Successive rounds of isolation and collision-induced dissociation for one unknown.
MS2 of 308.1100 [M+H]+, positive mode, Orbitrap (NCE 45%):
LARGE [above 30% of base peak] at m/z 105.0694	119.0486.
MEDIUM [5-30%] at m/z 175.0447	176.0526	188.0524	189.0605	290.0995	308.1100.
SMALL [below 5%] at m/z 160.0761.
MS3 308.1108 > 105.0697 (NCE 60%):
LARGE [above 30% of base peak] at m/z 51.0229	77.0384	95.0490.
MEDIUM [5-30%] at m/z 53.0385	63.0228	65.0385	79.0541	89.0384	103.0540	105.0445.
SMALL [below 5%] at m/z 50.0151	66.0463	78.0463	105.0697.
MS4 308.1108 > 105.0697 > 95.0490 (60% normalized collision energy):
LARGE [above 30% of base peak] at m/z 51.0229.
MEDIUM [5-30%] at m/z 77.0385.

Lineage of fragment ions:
C19H18NOS+ -(C11H9NOS)-> C8H9+
formula: C19H17NOS
name: 1-(4-methylphenyl)-2-[(4-methyl-2-quinolinyl)sulfanyl]ethanone
smiles: Cc1ccc(C(=O)CSc2cc(C)c3ccccc3n2)cc1
